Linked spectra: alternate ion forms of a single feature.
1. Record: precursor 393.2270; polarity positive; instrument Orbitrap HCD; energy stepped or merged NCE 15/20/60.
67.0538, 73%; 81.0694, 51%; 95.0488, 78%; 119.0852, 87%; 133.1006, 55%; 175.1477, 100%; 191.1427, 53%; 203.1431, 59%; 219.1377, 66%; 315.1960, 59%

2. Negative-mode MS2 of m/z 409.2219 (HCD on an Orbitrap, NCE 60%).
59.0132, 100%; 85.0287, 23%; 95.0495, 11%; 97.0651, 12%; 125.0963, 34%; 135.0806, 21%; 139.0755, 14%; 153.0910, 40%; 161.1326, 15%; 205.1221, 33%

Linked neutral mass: 410.2303 from 393.2270 as [M+H-H2O]+, 410.2292 from 409.2219 as [M-H]-
Formula: C22H34O7
Fragments: from the [M+H-H2O]+ precursor, 219.1377 C14H19O2+, 203.1431 C14H19O+, 119.0852 C9H11+, 95.0488 C6H7O+, 67.0538 C5H7+
Np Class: Terpenoids > Diterpenoids > Labdane diterpenoids
Smiles: C=CC1(C)CC(=O)C2(O)C(C)(O1)C(O)C(OC(C)=O)C1C(C)(C)CCC(O)C12C
Name: Isoforskolin
Reported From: Excoecaria cochinchinensis
